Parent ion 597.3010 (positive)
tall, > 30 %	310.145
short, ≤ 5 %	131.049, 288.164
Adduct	[2M+Na]+
Formula	C14H25NO3S
Precursor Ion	C28H50N2NaO6S2+
Groups	sulfonamide; pyrrolidine
Smiles	CC1CCC2(CCN(S(=O)(=O)C3CCOC3C)C2)C1
Instrument	Bruker timsTOF Pro 2
Collision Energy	20/40/60 eV combined
Ccs	244.9
